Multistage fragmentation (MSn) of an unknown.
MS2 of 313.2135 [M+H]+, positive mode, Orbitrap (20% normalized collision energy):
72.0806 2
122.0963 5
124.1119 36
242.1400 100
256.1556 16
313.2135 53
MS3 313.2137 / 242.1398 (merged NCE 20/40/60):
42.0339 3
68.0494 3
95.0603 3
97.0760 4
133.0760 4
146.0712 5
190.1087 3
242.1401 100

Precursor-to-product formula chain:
C17H25N6+, minus C4H9N gives C13H16N5+
- Which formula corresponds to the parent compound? C17H24N6
- Molecular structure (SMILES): Cc1cc(C)n(-c2ccc(NC3CCN(C4CC4)CC3)nn2)n1
